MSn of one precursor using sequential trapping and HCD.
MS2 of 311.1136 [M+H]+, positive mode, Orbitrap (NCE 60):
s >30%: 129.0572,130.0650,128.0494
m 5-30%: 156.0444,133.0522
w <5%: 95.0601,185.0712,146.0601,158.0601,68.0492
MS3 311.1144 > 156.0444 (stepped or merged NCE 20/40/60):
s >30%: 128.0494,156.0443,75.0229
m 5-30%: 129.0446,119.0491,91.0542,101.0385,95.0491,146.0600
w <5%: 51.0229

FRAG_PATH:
C16H15N4O3+ -(C6H9N3O2)-> C10H6NO+
Q: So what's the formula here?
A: C16H14N4O3
Q: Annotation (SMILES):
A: O=C1NC(=O)N2CCN(C(=O)c3ccnc4ccccc34)CC12
